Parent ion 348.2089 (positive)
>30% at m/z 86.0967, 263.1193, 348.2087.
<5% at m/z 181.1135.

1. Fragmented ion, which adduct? [M+H]+
2. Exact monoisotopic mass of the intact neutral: 347.2009
3. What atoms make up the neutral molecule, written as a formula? C19H26FN3O2
4. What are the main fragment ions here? 263.1193 C14H16FN2O2+, 181.1135 C10H14FN2+, 86.0967 C5H12N+
5. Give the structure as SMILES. N1(C(=O)C2CC(=O)N(CC(C)C)C2)CCN(c2ccccc2F)CC1
6. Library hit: 4-[4-(2-fluorophenyl)piperazine-1-carbonyl]-1-(2-methylpropyl)pyrrolidin-2-one
7. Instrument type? Bruker timsTOF Pro 2
8. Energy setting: 20 eV
9. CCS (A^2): 187.4
